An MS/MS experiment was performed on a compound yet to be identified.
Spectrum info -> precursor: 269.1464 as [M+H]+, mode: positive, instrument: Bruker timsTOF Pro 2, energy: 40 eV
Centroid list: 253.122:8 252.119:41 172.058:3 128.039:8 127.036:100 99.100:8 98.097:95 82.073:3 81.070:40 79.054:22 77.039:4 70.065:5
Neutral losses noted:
H3N (ammonia) to 252.119
What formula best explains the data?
C14H18F2N2O
Identify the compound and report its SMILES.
c1(F)ccc(F)c(CC(=O)NCC2CCCCN2)c1
